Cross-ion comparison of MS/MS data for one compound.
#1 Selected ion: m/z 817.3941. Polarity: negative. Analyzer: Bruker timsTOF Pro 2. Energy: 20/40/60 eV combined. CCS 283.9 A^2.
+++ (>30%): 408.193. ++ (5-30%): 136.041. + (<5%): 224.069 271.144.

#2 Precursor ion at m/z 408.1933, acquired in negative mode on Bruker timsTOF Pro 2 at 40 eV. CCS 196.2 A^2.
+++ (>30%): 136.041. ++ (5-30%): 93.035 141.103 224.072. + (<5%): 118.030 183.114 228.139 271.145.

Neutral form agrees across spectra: 409.2007 from 817.3941 as [2M-H]-; 409.2006 from 408.1933 as [M-H]-.
1. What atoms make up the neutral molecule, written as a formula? C23H27N3O4
2. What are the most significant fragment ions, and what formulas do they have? from the [2M-H]- precursor, 408.193 C23H26N3O4-, 136.041 C7H6NO2-
3. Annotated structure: NC(=O)CC1CCCN(C(=O)CC(NC(=O)c2ccc(O)cc2)c2ccccc2)C1
